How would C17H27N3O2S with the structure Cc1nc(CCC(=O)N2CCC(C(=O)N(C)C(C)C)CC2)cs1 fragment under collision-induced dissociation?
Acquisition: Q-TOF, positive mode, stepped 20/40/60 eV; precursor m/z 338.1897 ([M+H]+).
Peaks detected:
[70.995, 4], [85.011, 6], [112.022, 25], [126.038, 27], [154.033, 100], [156.029, 5], [338.190, 12]
